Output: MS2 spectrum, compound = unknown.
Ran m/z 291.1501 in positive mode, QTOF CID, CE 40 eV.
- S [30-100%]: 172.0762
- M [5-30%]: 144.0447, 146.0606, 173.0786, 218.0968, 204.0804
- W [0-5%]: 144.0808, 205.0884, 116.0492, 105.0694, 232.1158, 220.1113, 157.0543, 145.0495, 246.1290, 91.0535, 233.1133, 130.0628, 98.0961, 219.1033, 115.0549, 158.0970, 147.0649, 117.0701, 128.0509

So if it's [M+H-H2O]+, the molecule itself is 291.1501 + 17.0033 = 308.1534 Da.
25 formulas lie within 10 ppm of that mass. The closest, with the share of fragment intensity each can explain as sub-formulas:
C10H22FN6O2P +2.6 ppm, 90%
C19H20N2O2 +3.0 ppm, 89%
C12H17FN8O +8.0 ppm, 90%
C16H24N2O2S -8.0 ppm, 79%
Rather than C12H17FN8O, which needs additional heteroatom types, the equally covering C19H20N2O2 is selected (+3.0 ppm, RDBE 11).
Reading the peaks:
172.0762 C11H10NO+, loss of C8H9N
146.0606 C9H8NO+, loss of C10H11N
144.0808 C10H10N+, loss of C9H9NO
144.0447 C9H6NO+, loss of C10H13N
116.0492 C8H6N+, loss of C11H13NO
105.0694 C8H9+, loss of C11H10N2O
Candidate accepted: CCn1cc(C(=O)NCc2cccc(CO)c2)c2ccccc21, C19H20N2O2.
